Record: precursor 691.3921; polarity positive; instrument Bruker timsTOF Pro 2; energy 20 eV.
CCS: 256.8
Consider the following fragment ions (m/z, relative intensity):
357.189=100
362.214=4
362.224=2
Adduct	[2M+Na]+
Formula	C17H26N4O3
